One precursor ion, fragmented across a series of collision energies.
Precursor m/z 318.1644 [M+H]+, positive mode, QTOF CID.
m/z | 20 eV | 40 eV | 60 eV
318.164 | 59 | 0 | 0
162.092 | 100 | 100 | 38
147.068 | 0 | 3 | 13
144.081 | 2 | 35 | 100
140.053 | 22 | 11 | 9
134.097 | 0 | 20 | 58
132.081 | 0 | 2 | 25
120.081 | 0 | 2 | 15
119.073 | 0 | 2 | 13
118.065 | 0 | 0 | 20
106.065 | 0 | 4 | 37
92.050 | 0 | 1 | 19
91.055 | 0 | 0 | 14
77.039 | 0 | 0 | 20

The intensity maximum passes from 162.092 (C10H12NO+) at low energy to 144.081 (C10H10N+) at high energy.
Q: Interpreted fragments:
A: 162.092 C10H12NO+, 147.068 C9H9NO+, 144.081 C10H10N+, 140.053 C7H10NS+, 134.097 C9H12N+, 132.081 C9H10N+, 120.081 C8H10N+, 119.073 C8H9N+
Q: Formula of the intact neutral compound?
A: C17H23N3OS
Q: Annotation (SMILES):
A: CCc1cnc(CCNC(=O)c2ccc(C)nc2C(C)C)s1
